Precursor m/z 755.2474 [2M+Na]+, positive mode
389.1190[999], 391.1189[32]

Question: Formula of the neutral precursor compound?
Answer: C14H26N2O5S2
Question: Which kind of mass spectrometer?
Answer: Bruker timsTOF Pro 2
Question: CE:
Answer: stepped 20/40/60 eV
Question: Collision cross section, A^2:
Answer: 262.2
